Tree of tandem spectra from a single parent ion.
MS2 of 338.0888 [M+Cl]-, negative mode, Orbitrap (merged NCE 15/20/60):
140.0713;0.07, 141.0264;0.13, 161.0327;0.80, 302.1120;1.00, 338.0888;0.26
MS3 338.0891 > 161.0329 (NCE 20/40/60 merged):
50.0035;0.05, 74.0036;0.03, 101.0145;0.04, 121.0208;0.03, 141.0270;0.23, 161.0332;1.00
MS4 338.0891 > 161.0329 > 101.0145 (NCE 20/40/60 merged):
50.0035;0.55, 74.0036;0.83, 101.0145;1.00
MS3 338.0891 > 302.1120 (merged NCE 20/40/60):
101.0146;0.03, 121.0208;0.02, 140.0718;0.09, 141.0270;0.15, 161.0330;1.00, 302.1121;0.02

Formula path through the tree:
C13H16ClF3N3O2- -(C7H12ClNO2)-> C6H4F3N2- -(F3H3)-> C6HN2-
C13H16ClF3N3O2- -(ClH)-> C13H15F3N3O2-
FORMULA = C13H16F3N3O2
SMILES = O=C(Nc1ccc(C(F)(F)F)nc1)NC1(CO)CCCC1
NAME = 3-[1-(hydroxymethyl)cyclopentyl]-1-[6-(trifluoromethyl)pyridin-3-yl]urea
